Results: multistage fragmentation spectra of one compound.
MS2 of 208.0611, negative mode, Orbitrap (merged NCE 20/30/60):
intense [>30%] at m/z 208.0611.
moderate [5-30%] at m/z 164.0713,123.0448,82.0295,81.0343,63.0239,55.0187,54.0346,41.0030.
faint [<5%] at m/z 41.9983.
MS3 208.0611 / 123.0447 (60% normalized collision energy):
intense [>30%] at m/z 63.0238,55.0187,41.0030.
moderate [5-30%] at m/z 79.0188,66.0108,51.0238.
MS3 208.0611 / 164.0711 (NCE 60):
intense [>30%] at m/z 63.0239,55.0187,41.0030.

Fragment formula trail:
C10H10NO4-, minus CO2 gives C9H10NO2-
ADDUCT	[M-H]-
FORMULA	C10H11NO4
SMILES	Cc1ccoc1C(=O)NC1(C(=O)O)CC1
